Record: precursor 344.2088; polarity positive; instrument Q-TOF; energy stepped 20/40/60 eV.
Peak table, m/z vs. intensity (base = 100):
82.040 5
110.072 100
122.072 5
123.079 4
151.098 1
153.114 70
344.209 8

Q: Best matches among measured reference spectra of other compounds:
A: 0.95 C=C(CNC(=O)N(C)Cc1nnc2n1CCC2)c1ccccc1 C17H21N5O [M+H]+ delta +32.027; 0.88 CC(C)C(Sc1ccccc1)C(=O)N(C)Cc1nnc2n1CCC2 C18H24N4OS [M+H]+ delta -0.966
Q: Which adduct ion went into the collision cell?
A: [M+H]+
Q: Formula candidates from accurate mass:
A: C18H25N5O2 (+2.0 ppm), C12H27F2N5O4 (-4.6 ppm), C11H30FN7S2 (+7.9 ppm), C18H30FNO2S (+9.9 ppm); 29 CHNOPSFCl formulas within 10 ppm
Q: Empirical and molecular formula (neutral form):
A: C18H25N5O2
Q: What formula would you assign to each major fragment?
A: 153.114 C7H13N4+; 122.072 C6H8N3+; 110.072 C5H8N3+
Q: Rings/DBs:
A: 9
Q: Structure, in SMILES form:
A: c12nnc(CN(C)C(=O)NCCOc3c(C)cccc3C)n1CCC2
